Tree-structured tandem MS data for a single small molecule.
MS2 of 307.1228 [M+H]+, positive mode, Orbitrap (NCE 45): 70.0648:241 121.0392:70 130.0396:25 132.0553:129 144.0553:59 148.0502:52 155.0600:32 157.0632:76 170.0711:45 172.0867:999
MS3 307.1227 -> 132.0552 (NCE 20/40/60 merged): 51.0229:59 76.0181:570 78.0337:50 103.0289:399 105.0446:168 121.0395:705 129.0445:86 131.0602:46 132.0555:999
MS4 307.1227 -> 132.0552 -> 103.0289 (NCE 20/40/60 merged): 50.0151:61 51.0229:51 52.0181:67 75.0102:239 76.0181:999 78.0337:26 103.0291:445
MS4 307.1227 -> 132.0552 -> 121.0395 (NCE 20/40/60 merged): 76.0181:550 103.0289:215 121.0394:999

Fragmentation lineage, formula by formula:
C14H19N4O2S+ -(C7H13NO2S)-> C7H6N3+ -(CH3N)-> C6H3N2+
Assigned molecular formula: C14H18N4O2S. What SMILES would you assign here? N1(c2ccc(C#N)cn2)CCC(N(C)S(=O)(=O)C2CC2)C1. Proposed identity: N-[1-(5-cyanopyridin-2-yl)pyrrolidin-3-yl]-N-methylcyclopropanesulfonamide.
